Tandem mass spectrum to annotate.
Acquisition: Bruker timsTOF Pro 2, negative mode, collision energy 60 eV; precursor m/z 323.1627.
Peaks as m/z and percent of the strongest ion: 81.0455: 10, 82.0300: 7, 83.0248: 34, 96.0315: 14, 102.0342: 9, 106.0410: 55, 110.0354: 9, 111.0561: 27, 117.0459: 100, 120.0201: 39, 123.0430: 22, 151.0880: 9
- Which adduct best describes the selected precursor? [M-H]-
- Exact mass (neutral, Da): 324.1699
- Any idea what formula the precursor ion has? C17H19N6O-
- Which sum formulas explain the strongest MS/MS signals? 120.0201 C5H2N3O-; 117.0459 C7H5N2-; 106.0410 C5H4N3-
- How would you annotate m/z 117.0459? C7H5N2-
- Assign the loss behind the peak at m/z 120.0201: C12H17N3
- Which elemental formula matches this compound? C17H20N6O
- Ring/double-bond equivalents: 11
- Contained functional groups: tertiary amine; aniline nitrogen; nitrile; benzene ring; pyrrolidine; pyrimidine
- Putative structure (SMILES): CN(Cc1cc(=O)[nH]c(N)n1)C1CCN(c2ccc(C#N)cc2)C1
- Identified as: 4-(3-{[(2-amino-6-oxo-1,6-dihydropyrimidin-4-yl)methyl](methyl)amino}pyrrolidin-1-yl)benzonitrile
